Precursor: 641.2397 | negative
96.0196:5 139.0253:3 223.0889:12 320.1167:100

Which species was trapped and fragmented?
[2M-H]-
Empirical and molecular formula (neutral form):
C14H16FN5O3
Structure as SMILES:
O=C(NCc1n[nH]c(=O)[nH]1)c1ccc(N2CCOCC2)c(F)c1
Which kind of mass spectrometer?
Bruker timsTOF Pro 2
Collision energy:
60 eV
Collision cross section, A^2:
251.1
